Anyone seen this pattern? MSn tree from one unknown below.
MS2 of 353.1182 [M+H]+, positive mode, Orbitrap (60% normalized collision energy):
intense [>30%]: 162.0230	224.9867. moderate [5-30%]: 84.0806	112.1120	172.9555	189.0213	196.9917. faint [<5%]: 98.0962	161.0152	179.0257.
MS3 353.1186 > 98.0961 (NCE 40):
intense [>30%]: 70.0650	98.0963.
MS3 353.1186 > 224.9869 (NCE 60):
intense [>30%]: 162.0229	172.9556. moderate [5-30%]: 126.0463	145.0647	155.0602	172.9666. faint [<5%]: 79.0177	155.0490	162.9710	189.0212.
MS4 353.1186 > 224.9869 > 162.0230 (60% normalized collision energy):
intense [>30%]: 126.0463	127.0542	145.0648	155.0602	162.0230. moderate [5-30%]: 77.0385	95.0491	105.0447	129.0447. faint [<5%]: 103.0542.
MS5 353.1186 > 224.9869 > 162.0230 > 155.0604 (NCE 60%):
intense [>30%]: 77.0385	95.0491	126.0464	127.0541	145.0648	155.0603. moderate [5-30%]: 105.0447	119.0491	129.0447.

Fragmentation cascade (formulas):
C18H23Cl2N2O+ -(C12H11Cl2NO)-> C6H12N+
C18H23Cl2N2O+ -(C7H16N2)-> C11H7Cl2O+ -(CClO)-> C10H7Cl+
Question: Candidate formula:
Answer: C18H22Cl2N2O
Question: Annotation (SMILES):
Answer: CCN1CCCC1CNCc1ccc(-c2cc(Cl)ccc2Cl)o1
